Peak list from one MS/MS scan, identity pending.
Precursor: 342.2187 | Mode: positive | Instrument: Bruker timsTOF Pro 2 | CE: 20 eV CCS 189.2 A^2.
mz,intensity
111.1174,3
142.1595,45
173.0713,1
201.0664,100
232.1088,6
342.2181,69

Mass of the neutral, [M+H]+ basis: 342.2187 - 1.0073 = 341.2114 Da
Accurate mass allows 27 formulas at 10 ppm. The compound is C20H27N3O2 (+3.2 ppm, 9 rings plus double bonds).
What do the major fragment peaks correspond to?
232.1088 C12H14N3O2+, loss of C8H14
201.0664 C11H9N2O2+, loss of C9H19N
142.1595 C9H20N+, loss of C11H8N2O2
Which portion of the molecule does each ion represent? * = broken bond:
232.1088 *N(C)C(=O)CCc1nc2ccccc2c(=O)[nH]1
201.0664 *C(=O)CCc1nc2ccccc2c(=O)[nH]1
142.1595 *N(C)C1CCCCCCC1
Result: N-cyclooctyl-N-methyl-3-(4-oxo-3,4-dihydroquinazolin-2-yl)propanamide | C20H27N3O2 | [nH]1c(CCC(=O)N(C)C2CCCCCCC2)nc2ccccc2c1=O
